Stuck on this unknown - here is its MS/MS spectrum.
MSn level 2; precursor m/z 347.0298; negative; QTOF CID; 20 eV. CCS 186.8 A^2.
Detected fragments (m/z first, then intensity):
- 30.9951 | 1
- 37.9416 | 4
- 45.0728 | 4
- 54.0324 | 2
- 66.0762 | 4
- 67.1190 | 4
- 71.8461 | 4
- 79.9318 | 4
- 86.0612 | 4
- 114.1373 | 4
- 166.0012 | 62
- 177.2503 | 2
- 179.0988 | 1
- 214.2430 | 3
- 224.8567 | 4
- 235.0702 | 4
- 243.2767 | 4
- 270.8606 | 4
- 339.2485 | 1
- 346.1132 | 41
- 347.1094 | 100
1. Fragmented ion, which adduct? [M-H]-
2. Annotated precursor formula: C13H16ClN2O3S2-
3. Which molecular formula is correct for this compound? C13H17ClN2O3S2
4. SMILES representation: O=C(NCCS(=O)(=O)N1CCSCC1)c1ccc(Cl)cc1
